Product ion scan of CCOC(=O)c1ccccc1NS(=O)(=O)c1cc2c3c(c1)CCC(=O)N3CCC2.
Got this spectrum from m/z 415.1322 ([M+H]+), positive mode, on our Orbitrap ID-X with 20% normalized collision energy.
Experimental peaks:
s [30-100%]: m/z 250.0531 [C12H12NO3S+]
m [5-30%]: m/z 120.0439 [C7H6NO+],369.0909 [C19H17N2O4S+],202.0862,186.0912 [C12H12NO+]
w [0-5%]: m/z 337.0955,305.1290,214.0979
